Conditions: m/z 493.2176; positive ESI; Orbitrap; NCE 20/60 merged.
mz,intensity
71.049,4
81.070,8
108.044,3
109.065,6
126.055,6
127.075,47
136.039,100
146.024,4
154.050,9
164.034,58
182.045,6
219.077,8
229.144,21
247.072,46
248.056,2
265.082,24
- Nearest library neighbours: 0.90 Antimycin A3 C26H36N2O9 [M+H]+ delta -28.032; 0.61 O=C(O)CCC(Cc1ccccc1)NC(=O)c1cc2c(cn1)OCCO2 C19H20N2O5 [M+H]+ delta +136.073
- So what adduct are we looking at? [M+H]+
- Neutral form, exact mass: 492.2108
- Candidate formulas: C24H32N2O9 (-0.9 ppm), C17H35ClF2N6O4S (+1.2 ppm), C21H29F5N6S (+1.8 ppm), C21H42Cl2O6S (+4.9 ppm), C18H30F2N8O4S (+5.0 ppm); 141 CHNOPSFCl formulas within 5 ppm
- Neutral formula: C24H32N2O9
- Elemental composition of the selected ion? C24H33N2O9+
- Label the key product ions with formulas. 265.082 C12H13N2O5+, 247.072 C12H11N2O4+, 229.144 C12H21O4+, 164.034 C8H6NO3+, 154.050 C7H8NO3+, 136.039 C7H6NO2+, 127.075 C7H11O2+, 81.070 C6H9+
- Compound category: Benzoic acids and derivatives
- Structure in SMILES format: CCC(C(=O)O)C(OC(=O)C(C)CC)C(C)OC(=O)C(=CC)NC(=O)c1cccc(NC=O)c1O
